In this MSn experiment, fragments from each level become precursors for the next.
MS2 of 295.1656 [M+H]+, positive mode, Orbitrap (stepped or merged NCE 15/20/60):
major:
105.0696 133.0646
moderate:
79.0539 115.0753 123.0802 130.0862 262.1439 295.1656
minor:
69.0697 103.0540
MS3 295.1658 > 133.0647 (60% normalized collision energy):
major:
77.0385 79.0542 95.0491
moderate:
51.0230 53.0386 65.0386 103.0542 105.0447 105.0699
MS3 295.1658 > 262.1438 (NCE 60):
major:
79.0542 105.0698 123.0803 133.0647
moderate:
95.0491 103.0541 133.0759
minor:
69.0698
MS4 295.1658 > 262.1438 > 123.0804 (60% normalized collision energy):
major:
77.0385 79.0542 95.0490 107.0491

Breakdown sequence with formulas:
C15H23N2O4+ -(C6H14N2O3)-> C9H9O+
C15H23N2O4+ -(H3NO)-> C15H20NO3+
{"formula": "C15H22N2O4", "smiles": "Cc1cc(C)cc(C(=O)NOCCCCCC(=O)NO)c1"}
